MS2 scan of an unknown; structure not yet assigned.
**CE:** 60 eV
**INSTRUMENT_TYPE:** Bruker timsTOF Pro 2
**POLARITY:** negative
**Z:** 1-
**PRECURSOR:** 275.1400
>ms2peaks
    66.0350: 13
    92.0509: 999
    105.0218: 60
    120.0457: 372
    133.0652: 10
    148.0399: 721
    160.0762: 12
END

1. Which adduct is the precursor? [M-H]-
2. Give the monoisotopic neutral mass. 276.1474
3. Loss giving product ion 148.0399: C7H13NO
4. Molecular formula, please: C15H20N2O3
5. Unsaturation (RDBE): 7
6. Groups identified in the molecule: amide; lactam; benzene ring
7. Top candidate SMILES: Cc1cc(NC(=O)C2CCC(=O)N2)ccc1OC(C)C
